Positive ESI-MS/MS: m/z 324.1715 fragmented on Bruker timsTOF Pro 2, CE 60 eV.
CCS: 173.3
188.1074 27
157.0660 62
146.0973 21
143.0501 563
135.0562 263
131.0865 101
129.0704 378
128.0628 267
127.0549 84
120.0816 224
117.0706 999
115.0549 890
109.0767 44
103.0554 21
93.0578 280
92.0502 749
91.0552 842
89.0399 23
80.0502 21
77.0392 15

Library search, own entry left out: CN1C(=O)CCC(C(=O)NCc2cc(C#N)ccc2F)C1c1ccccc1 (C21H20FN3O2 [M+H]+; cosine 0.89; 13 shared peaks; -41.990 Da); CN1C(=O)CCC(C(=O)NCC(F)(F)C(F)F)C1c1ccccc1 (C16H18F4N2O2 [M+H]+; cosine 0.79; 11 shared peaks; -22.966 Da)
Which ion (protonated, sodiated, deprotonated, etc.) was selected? [M+H]+
Molecule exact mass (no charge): 323.1634
Anyone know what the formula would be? C19H21N3O2
Give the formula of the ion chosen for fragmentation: C19H22N3O2+
What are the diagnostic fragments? 91.0552 = benzyl/tropylium
Ring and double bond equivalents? 11
Report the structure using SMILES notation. C(NC(=O)C1CCC(=O)N(C)C1c1ccccc1)c1cccnc1
Which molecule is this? 1-methyl-6-oxo-2-phenyl-N-[(pyridin-3-yl)methyl]piperidine-3-carboxamide
